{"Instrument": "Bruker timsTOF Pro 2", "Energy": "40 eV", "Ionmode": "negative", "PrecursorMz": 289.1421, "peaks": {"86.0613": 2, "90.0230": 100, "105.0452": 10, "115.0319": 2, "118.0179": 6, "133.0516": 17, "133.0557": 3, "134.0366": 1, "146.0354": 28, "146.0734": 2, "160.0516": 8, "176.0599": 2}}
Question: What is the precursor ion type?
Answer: [M-H]-
Question: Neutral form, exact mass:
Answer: 290.1491
Question: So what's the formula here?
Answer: C13H18N6O2
Question: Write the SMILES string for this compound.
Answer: CC(C)C(=O)NCCNC(=O)c1cnc2c(c1)nnn2C
